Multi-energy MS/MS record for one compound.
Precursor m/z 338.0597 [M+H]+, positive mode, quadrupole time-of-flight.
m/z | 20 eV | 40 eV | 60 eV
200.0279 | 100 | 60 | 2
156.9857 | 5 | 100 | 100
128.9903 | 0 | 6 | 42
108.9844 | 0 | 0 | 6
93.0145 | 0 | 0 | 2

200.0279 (C9H8ClFNO+) is most intense at low collision energy but is overtaken by 156.9857 (C7H3ClFO+) at high collision energy.
- Which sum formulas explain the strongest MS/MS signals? 200.0279 C9H8ClFNO+, 156.9857 C7H3ClFO+, 128.9903 C6H3ClF+
- Deduce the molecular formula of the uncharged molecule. C16H13ClFNO4
- Propose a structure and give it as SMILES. O=C(NCCOc1ccc2c(c1)OCO2)c1ccc(F)cc1Cl
- Which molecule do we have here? N-[2-(1,3-dioxaindan-5-yloxy)ethyl]-2-chloro-4-fluorobenzamide
